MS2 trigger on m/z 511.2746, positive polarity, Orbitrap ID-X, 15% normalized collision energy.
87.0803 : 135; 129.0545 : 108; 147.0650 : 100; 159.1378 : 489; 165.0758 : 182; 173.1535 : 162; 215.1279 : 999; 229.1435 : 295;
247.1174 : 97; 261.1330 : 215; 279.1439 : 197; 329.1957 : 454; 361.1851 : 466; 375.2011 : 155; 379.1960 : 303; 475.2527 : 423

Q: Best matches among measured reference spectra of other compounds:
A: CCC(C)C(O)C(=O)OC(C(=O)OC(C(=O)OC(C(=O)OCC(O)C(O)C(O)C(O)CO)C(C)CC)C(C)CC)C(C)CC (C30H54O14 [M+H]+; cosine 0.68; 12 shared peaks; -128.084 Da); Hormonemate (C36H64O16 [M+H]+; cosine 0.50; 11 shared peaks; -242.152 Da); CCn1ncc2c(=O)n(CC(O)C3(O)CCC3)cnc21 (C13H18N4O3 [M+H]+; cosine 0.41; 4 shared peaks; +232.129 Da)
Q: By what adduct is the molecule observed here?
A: [M+H]+
Q: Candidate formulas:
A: C23H42O12 (-0.6 ppm), C26H40FN2O5P (+2.8 ppm), C16H38F4N10S2 (+2.9 ppm), C16H40ClFN8O7 (-3.8 ppm), C15H34F4N10O5 (+4.6 ppm); 106 CHNOPSFCl formulas within 5 ppm
Q: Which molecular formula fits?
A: C23H42O12
Q: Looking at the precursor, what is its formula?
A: C23H43O12+
Q: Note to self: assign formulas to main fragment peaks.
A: 361.1851 C17H29O8+, 215.1279 C11H19O4+, 159.1378 C9H19O2+
Q: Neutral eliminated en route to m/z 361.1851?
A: C6H14O4
Q: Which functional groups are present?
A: ester, alcohol
Q: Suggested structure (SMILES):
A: CCC(C)C(O)C(=O)OC(C(=O)OC(C(=O)OCC(O)C(O)C(O)C(O)CO)C(C)CC)C(C)C
